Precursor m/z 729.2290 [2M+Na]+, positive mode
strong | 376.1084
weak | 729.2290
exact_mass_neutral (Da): 353.1187
Neutral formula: C16H17F2N3O4
Which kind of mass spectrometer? Bruker timsTOF Pro 2
CE: 20 eV
CCS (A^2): 254.4
